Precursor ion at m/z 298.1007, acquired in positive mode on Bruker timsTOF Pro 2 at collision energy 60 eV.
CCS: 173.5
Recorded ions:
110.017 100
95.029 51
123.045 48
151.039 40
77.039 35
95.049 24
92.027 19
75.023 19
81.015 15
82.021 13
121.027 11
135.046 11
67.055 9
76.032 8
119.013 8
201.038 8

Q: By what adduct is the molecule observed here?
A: [M+H]+
Q: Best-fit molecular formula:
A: C13H13F2N3O3
Q: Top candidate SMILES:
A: COc1ccc(C(=O)Nc2cnn(C)c2)cc1OC(F)F
